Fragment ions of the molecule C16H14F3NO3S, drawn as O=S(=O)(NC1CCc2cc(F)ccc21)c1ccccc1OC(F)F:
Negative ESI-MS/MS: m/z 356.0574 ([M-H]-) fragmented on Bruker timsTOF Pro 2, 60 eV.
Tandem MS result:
172.0071 : 7; 156.9970 : 19; 153.9970 : 18; 108.0220 : 10; 93.0350 : 100; 92.0266 : 3
Collision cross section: 171.6
